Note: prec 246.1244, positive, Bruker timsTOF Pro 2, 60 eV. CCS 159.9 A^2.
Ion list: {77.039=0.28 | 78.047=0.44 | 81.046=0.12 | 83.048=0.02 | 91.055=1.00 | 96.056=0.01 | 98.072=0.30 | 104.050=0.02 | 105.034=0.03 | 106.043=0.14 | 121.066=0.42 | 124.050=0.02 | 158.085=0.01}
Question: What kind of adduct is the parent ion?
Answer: [M+H]+
Question: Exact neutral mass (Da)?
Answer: 245.1164
Question: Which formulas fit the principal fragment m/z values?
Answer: 121.066 C8H9O+; 91.055 C7H7+; 78.047 C6H6+
Question: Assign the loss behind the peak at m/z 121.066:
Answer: C5H7N3O
Question: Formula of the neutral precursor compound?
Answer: C13H15N3O2
Question: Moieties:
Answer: amide, methoxy, benzene ring, pyrazole
Question: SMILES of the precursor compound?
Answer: COc1cccc(CC(=O)Nc2cc(C)n[nH]2)c1
Question: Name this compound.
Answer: 2-(3-methoxyphenyl)-N-(3-methyl-1H-pyrazol-5-yl)acetamide
